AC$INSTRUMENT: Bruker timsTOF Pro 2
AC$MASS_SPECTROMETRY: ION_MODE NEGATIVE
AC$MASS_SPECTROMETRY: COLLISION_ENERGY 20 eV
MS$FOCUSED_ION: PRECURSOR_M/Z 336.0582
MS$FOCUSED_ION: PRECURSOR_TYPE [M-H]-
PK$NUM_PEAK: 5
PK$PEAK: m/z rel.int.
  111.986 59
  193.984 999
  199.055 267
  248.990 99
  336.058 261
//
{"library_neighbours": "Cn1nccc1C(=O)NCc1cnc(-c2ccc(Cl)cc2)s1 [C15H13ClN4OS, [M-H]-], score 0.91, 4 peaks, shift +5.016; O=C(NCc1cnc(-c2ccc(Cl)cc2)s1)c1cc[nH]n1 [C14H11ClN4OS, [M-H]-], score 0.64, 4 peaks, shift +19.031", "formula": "C15H16ClN3O2S", "smiles": "O=C(NCc1cnc(-c2ccc(Cl)cc2)s1)N1CCOCC1", "name": "N-{[2-(4-chlorophenyl)-1,3-thiazol-5-yl]methyl}morpholine-4-carboxamide"}
